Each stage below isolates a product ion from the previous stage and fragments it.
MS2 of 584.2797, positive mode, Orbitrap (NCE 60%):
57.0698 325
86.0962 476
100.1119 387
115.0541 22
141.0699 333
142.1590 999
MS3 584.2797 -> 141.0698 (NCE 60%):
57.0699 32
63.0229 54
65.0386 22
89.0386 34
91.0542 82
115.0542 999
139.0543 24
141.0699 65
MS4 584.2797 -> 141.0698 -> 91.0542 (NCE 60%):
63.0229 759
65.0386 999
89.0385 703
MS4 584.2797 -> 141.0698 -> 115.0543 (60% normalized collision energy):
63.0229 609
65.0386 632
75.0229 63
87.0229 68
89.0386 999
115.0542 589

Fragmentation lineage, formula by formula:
C33H44Cl2N3O2+ -(C22H35Cl2N3O2)-> C11H9+ -(C4H2)-> C7H7+
C33H44Cl2N3O2+ -(C22H35Cl2N3O2)-> C11H9+ -(C2H2)-> C9H7+
Question: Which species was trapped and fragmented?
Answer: [M+H]+
Question: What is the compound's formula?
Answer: C33H43Cl2N3O2
Question: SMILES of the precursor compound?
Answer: CC(C)CN(CC(=O)N1CCN(CC(OCc2ccc3ccccc3c2)c2ccc(Cl)cc2Cl)CC1)CC(C)C
